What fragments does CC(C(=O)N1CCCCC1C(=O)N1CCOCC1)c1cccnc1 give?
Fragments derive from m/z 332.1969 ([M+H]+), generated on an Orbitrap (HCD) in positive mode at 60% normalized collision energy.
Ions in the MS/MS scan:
84.0806 100
106.0649 26
134.0599 6
56.0493 3
